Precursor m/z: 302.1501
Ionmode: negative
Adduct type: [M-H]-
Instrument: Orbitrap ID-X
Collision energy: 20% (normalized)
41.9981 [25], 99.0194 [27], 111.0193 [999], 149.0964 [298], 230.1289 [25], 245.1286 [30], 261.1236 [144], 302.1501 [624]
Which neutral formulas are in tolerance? C10H22N7O2P (+0.4 ppm), C12H25F3NO2P (-0.4 ppm), C9H18FN9O2 (+2.1 ppm), C16H24ClF2N (+2.8 ppm), C16H21N3O3 (-3.0 ppm); 10 CHNOPSFCl formulas within 5 ppm. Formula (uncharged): C16H21N3O3. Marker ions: 41.9981 = cyanate. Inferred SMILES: n1onc(NC(=O)C(C)Oc2ccc(C(C)(C)C)cc2)c1C.
